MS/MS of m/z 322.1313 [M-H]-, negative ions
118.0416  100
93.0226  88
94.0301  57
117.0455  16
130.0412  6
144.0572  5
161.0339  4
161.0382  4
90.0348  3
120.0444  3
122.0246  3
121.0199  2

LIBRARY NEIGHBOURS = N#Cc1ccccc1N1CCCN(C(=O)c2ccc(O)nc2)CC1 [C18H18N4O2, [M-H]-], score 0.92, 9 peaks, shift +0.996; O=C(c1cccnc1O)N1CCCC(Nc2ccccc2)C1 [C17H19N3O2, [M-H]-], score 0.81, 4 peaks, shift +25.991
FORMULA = C17H17N5O2
PRECURSOR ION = C17H16N5O2-
FRAGMENTS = 118.0416 C6H4N3-; 117.0455 C7H5N2-; 94.0301 C5H4NO-
SMILES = N#Cc1cccnc1N1CCCN(C(=O)c2ccc(O)nc2)CC1
NAME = 2-[4-(6-hydroxypyridine-3-carbonyl)-1,4-diazepan-1-yl]pyridine-3-carbonitrile
INSTRUMENT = Bruker timsTOF Pro 2
COLLISION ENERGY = 60 eV
CCS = 180.3
